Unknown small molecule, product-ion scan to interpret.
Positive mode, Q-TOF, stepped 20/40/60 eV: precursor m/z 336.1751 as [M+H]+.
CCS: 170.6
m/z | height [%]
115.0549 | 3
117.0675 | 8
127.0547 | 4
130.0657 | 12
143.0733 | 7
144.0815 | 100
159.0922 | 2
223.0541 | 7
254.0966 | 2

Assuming [M+H]+, what neutral mass results? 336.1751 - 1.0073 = 335.1678 Da.
Entry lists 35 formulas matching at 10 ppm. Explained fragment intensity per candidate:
C15H19F2N7 +2.5 ppm, 94%
C17H25N3O2S +3.2 ppm, 100%
C14H21N7O3 -8.2 ppm, 94%
C17H22FN3O3 +9.9 ppm, 94%
Assigned: C17H25N3O2S; ppm error +3.2; rings + double bonds 7.
Annotated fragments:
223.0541 C10H11N2O2S+, loss of C7H15N
144.0815 C10H10N+, loss of C7H16N2O2S
143.0733 C10H9N+, loss of C7H17N2O2S
130.0657 C9H8N+, loss of C8H18N2O2S; indolylmethyl (quinolinium)
127.0547 C10H7+, loss of C7H19N3O2S
115.0549 C9H7+, loss of C8H19N3O2S
Bond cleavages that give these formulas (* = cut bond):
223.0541 *S(=O)(=O)NCCc1c[nH]c2ccccc12
144.0815 *CCc1c[nH]c2ccccc12
143.0733 *CCc1c[nH]c2ccccc12
130.0657 *Cc1c[nH]c2ccccc12
Hence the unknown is CN(C1CCCCC1)S(=O)(=O)NCCc1c[nH]c2ccccc12, corresponding to C17H25N3O2S.
